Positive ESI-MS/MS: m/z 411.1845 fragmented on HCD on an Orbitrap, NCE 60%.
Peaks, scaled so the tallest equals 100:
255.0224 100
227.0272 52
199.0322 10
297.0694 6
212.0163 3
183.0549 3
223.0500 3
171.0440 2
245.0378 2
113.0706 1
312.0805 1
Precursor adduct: [M+H]+
Which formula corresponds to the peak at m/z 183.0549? C11H7N2O+
Molecular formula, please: C22H26N4O2S
Unsaturation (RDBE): 12
Proposed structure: CC(C)N1C(=O)c2cccnc2Sc2cc(C(=O)N3CCCN(C)CC3)ccc21
Exam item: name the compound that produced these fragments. 6-isopropyl-9-[(4-methyl-1,4-diazepan-1-yl)carbonyl]pyrido[2,3-b][1,5]benzothiazepin-5(6H)-one
